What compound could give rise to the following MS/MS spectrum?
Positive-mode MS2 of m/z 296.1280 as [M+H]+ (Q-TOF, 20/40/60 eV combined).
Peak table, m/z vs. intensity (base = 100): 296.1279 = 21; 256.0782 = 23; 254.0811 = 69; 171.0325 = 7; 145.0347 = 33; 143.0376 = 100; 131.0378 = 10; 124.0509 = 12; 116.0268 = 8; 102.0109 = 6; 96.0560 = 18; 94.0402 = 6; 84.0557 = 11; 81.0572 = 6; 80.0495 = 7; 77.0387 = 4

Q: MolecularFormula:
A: C13H18ClN5O
Q: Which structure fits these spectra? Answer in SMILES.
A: Cc1nn(CC(=O)Nc2ccnn2C(C)C)c(C)c1Cl
